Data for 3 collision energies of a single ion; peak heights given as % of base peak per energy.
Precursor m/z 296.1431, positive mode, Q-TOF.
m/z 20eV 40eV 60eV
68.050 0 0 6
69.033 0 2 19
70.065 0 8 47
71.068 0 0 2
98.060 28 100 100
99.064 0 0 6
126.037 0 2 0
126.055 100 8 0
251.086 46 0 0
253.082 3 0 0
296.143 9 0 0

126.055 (C6H8NO2+) rules the low-energy spectrum, and 98.060 (C5H8NO+) rules the high-energy one.
{"adduct": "[M+H]+", "fragments": "251.086 C12H15N2O2S+; 126.055 C6H8NO2+; 98.060 C5H8NO+; 70.065 C4H8N+; 69.033 C4H5O+", "formula": "C14H21N3O2S", "smiles": "CN(C)C(CNC(=O)CN1CCCC1=O)c1cccs1"}
